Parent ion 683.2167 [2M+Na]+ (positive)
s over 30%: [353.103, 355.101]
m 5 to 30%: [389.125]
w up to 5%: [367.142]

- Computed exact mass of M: 330.1135
- Neutral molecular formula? C18H19ClN2O2
- Instrument: Bruker timsTOF Pro 2
- Collision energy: 20 eV
- CCS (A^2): 254.2
